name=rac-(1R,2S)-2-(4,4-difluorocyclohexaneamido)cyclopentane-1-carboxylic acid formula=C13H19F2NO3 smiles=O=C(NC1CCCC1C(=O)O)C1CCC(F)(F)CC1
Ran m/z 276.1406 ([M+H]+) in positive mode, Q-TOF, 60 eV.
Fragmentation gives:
m/z 65.039 / 10 <C5H5+>; 67.054 / 29 <C5H7+>; 77.039 / 18 <C6H5+>; 79.054 / 30 <C6H7+>; 81.069 / 4 <C6H9+>; 95.049 / 100 <C6H7O+>; 99.061 / 51 <C6H8F+>; 112.076 / 8 <C6H10NO+>
